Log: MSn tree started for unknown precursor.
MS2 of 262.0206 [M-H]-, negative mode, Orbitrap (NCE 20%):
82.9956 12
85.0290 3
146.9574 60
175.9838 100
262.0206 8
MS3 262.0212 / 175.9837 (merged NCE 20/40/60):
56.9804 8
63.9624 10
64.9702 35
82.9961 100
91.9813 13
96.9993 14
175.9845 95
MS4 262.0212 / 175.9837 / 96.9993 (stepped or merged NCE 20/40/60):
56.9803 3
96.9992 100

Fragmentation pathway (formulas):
C9H12NO4S2-, minus C4H6O2 gives C5H6NO2S2-, minus CH3O2S gives C4H3NS-
Question: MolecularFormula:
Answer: C9H13NO4S2
Question: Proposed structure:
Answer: CN(C(C)(C)C(=O)O)S(=O)(=O)c1cccs1
